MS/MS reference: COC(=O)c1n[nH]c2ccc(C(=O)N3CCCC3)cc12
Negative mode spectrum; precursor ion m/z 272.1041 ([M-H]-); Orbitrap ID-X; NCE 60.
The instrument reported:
89.0266 : 8
115.0296 : 32 <C7H3N2->
116.0376 : 20 <C7H4N2->
117.0452 : 12 <C7H5N2->
119.0247 : 12
130.0527 : 10 <C8H6N2->
143.0250 : 9 <C8H3N2O->
144.0326 : 10 <C8H4N2O->
147.0198 : 9
163.0142 : 16
174.0428 : 100 <C9H6N2O2->
212.0823 : 52 <C12H10N3O->
214.0980 : 24 <C12H12N3O->
242.0923 : 9 <C13H12N3O2->
272.1034 : 25 <C14H14N3O3->
